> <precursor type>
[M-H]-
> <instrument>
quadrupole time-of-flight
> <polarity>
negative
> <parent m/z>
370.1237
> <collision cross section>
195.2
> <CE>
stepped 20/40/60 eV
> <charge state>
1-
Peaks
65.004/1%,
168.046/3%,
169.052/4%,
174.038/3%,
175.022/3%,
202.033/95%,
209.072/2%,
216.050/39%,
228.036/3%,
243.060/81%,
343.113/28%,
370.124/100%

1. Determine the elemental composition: C19H21N3O3S
2. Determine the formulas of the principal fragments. 343.113 C18H19N2O3S-; 243.060 C13H11N2OS-
3. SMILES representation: Cc1cc(-c2cc(C(=O)NCC3CCCO3)c3c(C)noc3n2)c(C)s1
